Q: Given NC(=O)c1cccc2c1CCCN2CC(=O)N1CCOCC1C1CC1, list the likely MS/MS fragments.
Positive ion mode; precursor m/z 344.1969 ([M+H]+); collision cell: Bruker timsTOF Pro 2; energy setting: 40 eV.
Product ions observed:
strong (>30%): 189.1030 [C11H13N2O+]
medium (5-30%): 144.0815 [C10H10N+] 146.0967 [C10H12N+] 172.0762 [C11H10NO+] 187.0867 [C11H11N2O+]
weak (<5%): 118.0656 [C8H8N+] 131.0732 [C9H9N+]
CCS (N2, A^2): 186.8
